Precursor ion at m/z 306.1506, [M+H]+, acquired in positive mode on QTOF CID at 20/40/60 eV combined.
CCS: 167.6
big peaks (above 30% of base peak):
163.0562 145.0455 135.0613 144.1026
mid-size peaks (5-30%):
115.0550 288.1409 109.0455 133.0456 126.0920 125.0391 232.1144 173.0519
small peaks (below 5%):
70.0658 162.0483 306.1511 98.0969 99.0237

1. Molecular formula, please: C17H20FNO3
2. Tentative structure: CC(CN(C(=O)C1CC1c1ccccc1F)C1CC1)C(=O)O
